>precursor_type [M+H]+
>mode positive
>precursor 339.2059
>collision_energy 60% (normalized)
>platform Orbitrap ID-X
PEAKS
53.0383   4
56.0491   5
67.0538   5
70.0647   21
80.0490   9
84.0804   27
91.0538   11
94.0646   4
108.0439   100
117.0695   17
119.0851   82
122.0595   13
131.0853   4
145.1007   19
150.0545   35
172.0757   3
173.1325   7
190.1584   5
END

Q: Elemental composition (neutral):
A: C21H26N2O2
Q: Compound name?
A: 5-{3-[3-(4-ethylphenyl)piperidin-1-yl]-3-oxopropyl}-1,2-dihydropyridin-2-one
Q: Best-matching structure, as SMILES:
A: CCc1ccc(C2CCCN(C(=O)CCc3ccc(=O)[nH]c3)C2)cc1
